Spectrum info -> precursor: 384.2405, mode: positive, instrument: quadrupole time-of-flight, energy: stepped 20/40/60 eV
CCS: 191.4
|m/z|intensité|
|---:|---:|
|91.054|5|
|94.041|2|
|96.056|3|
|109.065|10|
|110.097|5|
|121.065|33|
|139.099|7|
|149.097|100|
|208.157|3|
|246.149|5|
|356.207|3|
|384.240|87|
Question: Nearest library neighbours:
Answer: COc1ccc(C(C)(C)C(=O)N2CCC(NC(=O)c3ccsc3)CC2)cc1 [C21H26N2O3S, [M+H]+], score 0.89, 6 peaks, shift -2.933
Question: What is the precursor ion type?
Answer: [M+H]+
Question: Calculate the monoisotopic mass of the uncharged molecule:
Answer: 383.2321
Question: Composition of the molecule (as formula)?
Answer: C21H29N5O2
Question: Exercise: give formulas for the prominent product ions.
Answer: 149.097 C10H13O+; 139.099 C6H11N4+; 121.065 C8H9O+; 109.065 C7H9O+; 91.054 C7H7+
Question: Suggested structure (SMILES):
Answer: COc1ccc(C(C)(C)C(=O)N2CCC(N(C)Cc3nccc(N)n3)C2)cc1
